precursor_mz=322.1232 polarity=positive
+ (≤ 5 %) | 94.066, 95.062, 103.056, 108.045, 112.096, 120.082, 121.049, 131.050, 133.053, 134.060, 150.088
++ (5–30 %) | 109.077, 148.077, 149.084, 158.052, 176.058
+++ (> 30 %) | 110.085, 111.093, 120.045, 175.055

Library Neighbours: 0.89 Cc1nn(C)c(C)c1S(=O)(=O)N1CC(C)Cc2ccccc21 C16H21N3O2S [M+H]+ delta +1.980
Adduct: [M+H]+
Formula: C15H19N3O3S
Smiles: Cc1nn(C)c(C)c1S(=O)(=O)N1CC(C)Oc2ccccc21
Instrument: Bruker timsTOF Pro 2
Collision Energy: 40 eV
Ccs: 169.1
